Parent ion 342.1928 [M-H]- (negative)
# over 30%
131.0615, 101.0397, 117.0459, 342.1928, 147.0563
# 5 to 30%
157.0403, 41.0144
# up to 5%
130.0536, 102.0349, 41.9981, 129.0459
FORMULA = C18H25N5O2
PRECURSOR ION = C18H24N5O2-
FRAGMENTS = 157.0403 C9H5N2O-; 147.0563 C8H7N2O-; 131.0615 C8H7N2-; 130.0536 C8H6N2-; 117.0459 C7H5N2-; 102.0349 C7H4N-; 41.9981 CNO-; 41.0144 CHN2-
SMILES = CN(C)C(=O)N1CCN(C(=O)Cc2[nH]nc3ccccc23)C(C)(C)C1
INSTRUMENT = Orbitrap ID-X, MSn scans merged into one pseudo-MS2
COLLISION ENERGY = stepped or merged NCE 20/40/45/60
